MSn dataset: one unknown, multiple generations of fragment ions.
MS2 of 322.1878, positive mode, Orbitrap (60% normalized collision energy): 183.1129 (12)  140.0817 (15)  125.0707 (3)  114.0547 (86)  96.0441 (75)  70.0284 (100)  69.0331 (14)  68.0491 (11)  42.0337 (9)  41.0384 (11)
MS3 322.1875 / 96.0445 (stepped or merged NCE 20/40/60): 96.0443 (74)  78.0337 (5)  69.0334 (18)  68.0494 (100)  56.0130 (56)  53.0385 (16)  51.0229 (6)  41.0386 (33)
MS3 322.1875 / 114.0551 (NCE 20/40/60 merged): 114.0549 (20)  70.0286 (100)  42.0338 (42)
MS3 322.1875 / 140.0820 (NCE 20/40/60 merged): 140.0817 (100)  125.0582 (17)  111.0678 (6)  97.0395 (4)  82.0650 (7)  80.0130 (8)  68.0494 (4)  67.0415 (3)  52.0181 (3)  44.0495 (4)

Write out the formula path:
C15H24N5O3+, minus C10H18N4O2 gives C5H6NO+
C15H24N5O3+, minus C10H16N4O gives C5H8NO2+
C15H24N5O3+, minus C9H14N2O2 gives C6H10N3O+
Q: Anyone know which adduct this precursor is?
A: [M+H]+
Q: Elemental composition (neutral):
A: C15H23N5O3
Q: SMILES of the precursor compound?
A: CN(C)c1ccc(OC2CCN(C(=O)N3CCOCC3)C2)nn1
